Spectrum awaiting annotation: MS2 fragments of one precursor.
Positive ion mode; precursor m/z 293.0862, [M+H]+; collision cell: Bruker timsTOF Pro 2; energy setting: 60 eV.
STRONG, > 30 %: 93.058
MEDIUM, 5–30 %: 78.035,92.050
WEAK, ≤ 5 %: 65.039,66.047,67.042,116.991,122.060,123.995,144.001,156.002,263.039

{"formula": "C15H14ClFN2O", "smiles": "CCN(C(=O)c1ccc(C)nc1)c1ccc(Cl)cc1F"}
